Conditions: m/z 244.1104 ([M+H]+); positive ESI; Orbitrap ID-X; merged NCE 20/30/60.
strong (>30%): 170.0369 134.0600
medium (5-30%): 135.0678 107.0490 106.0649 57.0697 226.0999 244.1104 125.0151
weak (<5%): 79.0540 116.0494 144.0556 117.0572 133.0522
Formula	C12H18ClNO2
Fragments	226.0999 C12H17ClNO+; 170.0369 C8H9ClNO+; 135.0678 C8H9NO+; 134.0600 C8H8NO+; 125.0151 C7H6Cl+; 107.0490 C7H7O+; 106.0649 C7H8N+; 57.0697 C4H9+
Diagnostic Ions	125.0151 = chlorobenzyl, 57.0697 = butyl cation
Class	Benzenoids > Phenols > Halophenols
Smiles	CC(C)(C)NCC(O)c1ccc(O)cc1Cl
Name	Hoku-81
